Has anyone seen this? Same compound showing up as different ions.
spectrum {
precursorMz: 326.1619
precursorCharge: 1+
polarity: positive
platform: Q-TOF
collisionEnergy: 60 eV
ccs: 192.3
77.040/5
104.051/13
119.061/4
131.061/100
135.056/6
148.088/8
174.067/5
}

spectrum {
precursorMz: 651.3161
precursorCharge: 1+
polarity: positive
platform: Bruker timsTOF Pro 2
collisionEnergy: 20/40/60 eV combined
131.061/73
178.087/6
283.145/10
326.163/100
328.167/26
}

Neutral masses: 325.1546 from 326.1619 as [M+H]+; 325.1544 from 651.3161 as [2M+H]+.
1. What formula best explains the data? C17H19N5O2
2. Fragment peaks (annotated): from the [M+H]+ precursor, 174.067 C9H8N3O+, 148.088 C8H10N3+, 135.056 C7H7N2O+, 131.061 C8H7N2+, 77.040 C6H5+
3. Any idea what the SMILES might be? CC1Cc2c(C(=O)NCc3ccc4[nH]cnc4c3)n[nH]c2C(C)O1
4. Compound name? rac-(5R,7S)-N-[(1H-1,3-benzodiazol-5-yl)methyl]-5,7-dimethyl-1H,4H,5H,7H-pyrano[3,4-c]pyrazole-3-carboxamide
